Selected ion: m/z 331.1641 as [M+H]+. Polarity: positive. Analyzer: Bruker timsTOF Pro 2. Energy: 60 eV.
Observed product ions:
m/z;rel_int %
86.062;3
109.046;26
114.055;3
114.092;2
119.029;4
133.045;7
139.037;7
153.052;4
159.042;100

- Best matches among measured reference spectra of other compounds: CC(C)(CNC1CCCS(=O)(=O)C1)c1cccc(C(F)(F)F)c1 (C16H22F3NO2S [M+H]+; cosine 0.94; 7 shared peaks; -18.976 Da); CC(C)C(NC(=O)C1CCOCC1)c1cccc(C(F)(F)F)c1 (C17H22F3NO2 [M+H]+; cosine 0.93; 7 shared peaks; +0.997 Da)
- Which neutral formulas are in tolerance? C12H23N6O3P (-0.3 ppm), C16H21F3N2O2 (+4.0 ppm), C13H22N4O6 (+8.8 ppm), C17H27ClO4 (-9.0 ppm); 45 CHNOPSFCl formulas within 10 ppm
- Give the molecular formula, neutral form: C16H21F3N2O2
- Fragment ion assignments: 159.042 C8H6F3+
- Enter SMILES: CC(CC(N)=O)C(=O)NC(c1cccc(C(F)(F)F)c1)C(C)C
